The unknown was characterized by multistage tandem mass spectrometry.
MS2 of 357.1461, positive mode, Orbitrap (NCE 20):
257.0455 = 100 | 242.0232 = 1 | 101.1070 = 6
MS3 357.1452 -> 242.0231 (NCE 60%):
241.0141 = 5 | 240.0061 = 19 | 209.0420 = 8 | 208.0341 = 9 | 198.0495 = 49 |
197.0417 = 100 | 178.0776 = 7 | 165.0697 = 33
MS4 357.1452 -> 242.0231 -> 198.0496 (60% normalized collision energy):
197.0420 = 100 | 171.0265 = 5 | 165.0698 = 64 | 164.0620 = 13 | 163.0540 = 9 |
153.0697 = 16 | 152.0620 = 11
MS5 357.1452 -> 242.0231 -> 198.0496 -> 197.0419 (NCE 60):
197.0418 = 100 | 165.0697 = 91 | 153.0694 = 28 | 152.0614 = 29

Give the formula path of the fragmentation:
C20H25N2S2+ -(C6H15N2)-> C14H10S2+ -(CS)-> C13H10S+ -(H)-> C13H9S+
ADDUCT: [M+H]+
FORMULA: C20H24N2S2
NAME: methiothepin
SMILES: C1CN(C2Cc3ccccc3Sc3ccc(SC)cc32)CCN1C
